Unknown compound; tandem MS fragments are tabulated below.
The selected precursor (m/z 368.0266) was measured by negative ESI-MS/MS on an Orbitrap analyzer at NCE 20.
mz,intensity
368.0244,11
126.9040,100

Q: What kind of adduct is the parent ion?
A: [M-H]-
Q: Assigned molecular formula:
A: C14H16IN3O
Q: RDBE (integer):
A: 8
Q: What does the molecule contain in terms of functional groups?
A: amide, benzene ring, pyrazole
Q: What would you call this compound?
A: N-(1-ethyl-3,5-dimethyl-1H-pyrazol-4-yl)-3-iodobenzamide
Q: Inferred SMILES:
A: CCn1nc(C)c(NC(=O)c2cccc(I)c2)c1C
